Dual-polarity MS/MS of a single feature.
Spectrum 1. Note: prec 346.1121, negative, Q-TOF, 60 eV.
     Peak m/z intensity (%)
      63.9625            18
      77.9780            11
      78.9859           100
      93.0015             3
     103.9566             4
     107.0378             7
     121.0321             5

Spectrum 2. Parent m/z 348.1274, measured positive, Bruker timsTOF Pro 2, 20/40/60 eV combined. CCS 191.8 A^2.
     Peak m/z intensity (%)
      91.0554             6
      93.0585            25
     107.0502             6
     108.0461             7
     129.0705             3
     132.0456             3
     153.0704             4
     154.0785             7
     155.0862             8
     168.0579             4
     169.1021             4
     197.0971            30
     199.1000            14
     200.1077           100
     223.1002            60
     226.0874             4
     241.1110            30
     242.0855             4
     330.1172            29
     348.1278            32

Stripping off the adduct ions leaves 347.1194 from 346.1121 as [M-H]-, 347.1201 from 348.1274 as [M+H]+.
formula	C18H21NO4S
fragments	from the [M-H]- precursor, 121.0321 C4H9O2S-; 107.0378 C6H5NO-; 78.9859 CH3O2S-; 77.9780 CH2O2S-; 63.9625 O2S-
smiles	CCCS(=O)(=O)CC(=O)Nc1ccc(Oc2ccc(C)cc2)cc1
